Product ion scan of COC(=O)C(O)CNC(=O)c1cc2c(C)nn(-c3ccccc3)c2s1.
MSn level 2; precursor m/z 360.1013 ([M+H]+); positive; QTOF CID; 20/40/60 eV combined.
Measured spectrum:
360.1022 100
241.0442 37
213.0492 25
182.0847 19
215.0644 12
128.0503 12
199.0334 10
181.0771 8
169.0768 6
172.0224 6
227.0282 6
200.0402 5
345.0794 4
300.0810 4
212.0414 2
198.0271 2
180.0687 2
156.0704 2
